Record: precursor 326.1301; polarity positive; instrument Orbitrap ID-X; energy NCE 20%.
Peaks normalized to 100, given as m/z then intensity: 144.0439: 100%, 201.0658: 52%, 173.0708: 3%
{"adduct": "[M+H]+", "formula": "C18H16FN3O2", "rdbe": "12", "smiles": "Cc1ccc(NC(=O)CNC(=O)c2c[nH]c3ccccc23)cc1F"}
